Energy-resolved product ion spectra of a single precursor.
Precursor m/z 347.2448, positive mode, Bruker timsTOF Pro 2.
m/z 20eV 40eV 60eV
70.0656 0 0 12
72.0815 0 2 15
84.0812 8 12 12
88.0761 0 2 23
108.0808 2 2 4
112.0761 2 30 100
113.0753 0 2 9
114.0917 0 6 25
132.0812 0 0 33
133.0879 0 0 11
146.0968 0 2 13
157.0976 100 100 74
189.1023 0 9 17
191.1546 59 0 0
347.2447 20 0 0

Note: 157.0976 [C7H13N2O2+] is the top peak at low CE, replaced by 112.0761 [C6H10NO+] once the energy is high.
Adduct: [M+H]+
Fragments: 191.1546 C12H19N2+, 189.1023 C11H13N2O+, 157.0976 C7H13N2O2+, 146.0968 C10H12N+, 132.0812 C9H10N+, 114.0917 C6H12NO+, 112.0761 C6H10NO+, 88.0761 C4H10NO+
Formula: C19H30N4O2
Smiles: CN1CCOC(CNC(=O)N2CCC(N(C)c3ccccc3)CC2)C1
